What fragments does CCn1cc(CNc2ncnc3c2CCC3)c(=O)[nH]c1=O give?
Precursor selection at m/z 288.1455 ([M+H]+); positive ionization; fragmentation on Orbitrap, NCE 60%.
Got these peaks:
136.0868 [100%] C7H10N3+ | 110.0598 [74%] | 55.0176 [29%] | 153.0658 [16%] C7H9N2O2+ | 56.0492 [15%] | 100.0390 [10%] | 82.0648 [7%] | 109.0758 [6%] C6H9N2+ | 125.0344 [5%] C5H5N2O2+ | 42.0337 [5%] | 82.0284 [5%] | 55.0540 [4%]
